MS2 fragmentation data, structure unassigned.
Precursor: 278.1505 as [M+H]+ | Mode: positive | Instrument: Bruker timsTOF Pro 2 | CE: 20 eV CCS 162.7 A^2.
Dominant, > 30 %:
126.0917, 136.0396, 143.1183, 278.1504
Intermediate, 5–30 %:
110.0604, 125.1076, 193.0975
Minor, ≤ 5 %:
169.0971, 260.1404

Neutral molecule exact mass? 277.1426. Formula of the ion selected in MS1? C14H20N3O3+. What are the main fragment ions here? 143.1183 C7H15N2O+; 136.0396 C7H6NO2+; 126.0917 C7H12NO+. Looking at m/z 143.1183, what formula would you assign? C7H15N2O+. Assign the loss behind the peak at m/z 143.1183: C7H5NO2. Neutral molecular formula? C14H19N3O3. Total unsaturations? 7. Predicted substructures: amide; lactam; pyridine. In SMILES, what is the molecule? Cc1ccc(C(=O)NC(C)CN2CCCC2=O)c(=O)[nH]1.
